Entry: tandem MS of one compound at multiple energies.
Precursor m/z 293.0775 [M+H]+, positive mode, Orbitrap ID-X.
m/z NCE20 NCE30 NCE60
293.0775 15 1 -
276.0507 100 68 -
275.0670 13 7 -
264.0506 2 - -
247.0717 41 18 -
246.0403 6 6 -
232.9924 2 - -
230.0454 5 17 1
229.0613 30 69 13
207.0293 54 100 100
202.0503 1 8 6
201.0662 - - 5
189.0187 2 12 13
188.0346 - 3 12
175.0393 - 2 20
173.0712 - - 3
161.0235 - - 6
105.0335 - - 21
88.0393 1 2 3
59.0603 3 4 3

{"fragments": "276.0507 C13H10NO6+; 275.0670 C13H11N2O5+; 247.0717 C12H11N2O4+; 230.0454 C12H8NO4+; 229.0613 C12H9N2O3+; 189.0187 C10H5O4+; 188.0346 C10H6NO3+; 175.0393 C10H7O3+", "formula": "C13H12N2O6", "name": "HADA", "smiles": "NC(CNC(=O)c1cc2ccc(O)cc2oc1=O)C(=O)O"}
